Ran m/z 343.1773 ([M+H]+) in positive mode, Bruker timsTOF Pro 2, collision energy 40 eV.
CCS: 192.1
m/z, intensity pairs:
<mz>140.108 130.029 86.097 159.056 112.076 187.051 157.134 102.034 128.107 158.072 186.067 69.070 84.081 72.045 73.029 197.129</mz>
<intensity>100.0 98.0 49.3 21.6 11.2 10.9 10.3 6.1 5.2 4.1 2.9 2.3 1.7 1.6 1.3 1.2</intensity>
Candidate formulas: C15H23FN4O4 (-0.9 ppm), C18H22N4O3 (+2.4 ppm), C16H21F3N4O (+9.6 ppm); 46 CHNOPSFCl formulas within 10 ppm
What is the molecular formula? C18H22N4O3
Peak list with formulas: 140.108 C8H14NO+, 130.029 C8H4NO+, 86.097 C5H12N+
Annotated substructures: amide; nitrile; benzene ring; piperidine
Give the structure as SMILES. N#Cc1ccc(C(=O)NCC(=O)NCCC(=O)N2CCCCC2)cc1
